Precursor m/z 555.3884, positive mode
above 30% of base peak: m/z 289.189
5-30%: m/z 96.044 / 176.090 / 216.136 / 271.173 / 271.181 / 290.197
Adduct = [2M+Na]+
Formula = C15H26N2O2
Precursor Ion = C30H52N4NaO4+
Rdbe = 4
Smiles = CNC(=O)CC1(O)CCCN(CC2=CCCCC2)C1
Instrument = Bruker timsTOF Pro 2
Collision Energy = 60 eV
Ccs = 237.9
